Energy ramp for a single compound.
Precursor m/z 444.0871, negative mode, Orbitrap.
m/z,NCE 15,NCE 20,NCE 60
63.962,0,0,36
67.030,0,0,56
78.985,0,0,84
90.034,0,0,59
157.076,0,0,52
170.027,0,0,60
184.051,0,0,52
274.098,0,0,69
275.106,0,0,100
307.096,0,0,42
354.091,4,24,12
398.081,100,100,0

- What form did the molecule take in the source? [M+HCOO]-
- What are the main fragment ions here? 398.081 C19H16N3O5S-, 354.091 C18H16N3O3S-, 274.098 C17H12N3O-, 170.027 C7H8NO2S-, 157.076 C10H9N2-, 90.034 C6H4N-, 78.985 CH3O2S-, 67.030 C3H3N2-
- Formula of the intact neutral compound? C19H17N3O5S
- SMILES: O=S(C)(=O)c1cc(NC(=O)c2ccc(Cn3cccn3)cc2)cc(C(=O)O)c1
- Common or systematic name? 3-methanesulfonyl-5-{4-[(1H-pyrazol-1-yl)methyl]benzamido}benzoic acid
